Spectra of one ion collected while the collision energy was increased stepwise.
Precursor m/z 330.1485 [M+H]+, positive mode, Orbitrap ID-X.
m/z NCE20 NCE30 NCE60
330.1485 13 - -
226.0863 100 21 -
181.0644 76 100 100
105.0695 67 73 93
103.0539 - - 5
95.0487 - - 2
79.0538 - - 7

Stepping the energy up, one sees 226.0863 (C14H12NO2+) lose its lead to 181.0644 (C13H9O+).
Question: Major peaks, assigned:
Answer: 226.0863 C14H12NO2+, 181.0644 C13H9O+, 105.0695 C8H9+
Question: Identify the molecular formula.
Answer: C22H19NO2
Question: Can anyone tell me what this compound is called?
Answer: N-(1-phenylethyl)-9H-xanthene-9-carboxamide
Question: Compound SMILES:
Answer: c1cccc2c1C(C(=O)NC(C)c1ccccc1)c1ccccc1O2
